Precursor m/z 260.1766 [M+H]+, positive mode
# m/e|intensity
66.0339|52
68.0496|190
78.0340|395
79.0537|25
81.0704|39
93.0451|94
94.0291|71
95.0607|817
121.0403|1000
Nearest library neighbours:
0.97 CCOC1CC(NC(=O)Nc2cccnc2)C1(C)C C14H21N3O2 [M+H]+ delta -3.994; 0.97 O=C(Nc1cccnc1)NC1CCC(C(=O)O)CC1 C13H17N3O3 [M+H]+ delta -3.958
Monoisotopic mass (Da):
259.1685
Formulas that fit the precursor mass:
C12H22FN3O2 (-1.1 ppm), C15H21N3O (+3.3 ppm), C14H26ClNO (-3.7 ppm), C8H18FN9 (+9.3 ppm); 7 CHNOPSFCl formulas within 10 ppm
Formula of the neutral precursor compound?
C15H21N3O
Which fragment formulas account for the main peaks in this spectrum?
121.0403 C6H5N2O+; 95.0607 C5H7N2+; 94.0291 C5H4NO+; 93.0451 C5H5N2+; 81.0704 C6H9+; 78.0340 C5H4N+; 68.0496 C4H6N+; 66.0339 C4H4N+
Assigned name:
rac-3-[(1R,3S)-3-cyclopropylcyclohexyl]-1-(pyridin-3-yl)urea
Please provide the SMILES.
O=C(Nc1cccnc1)NC1CCCC(C2CC2)C1
Instrument:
Bruker timsTOF Pro 2
CE:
60 eV
Collision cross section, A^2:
173.8
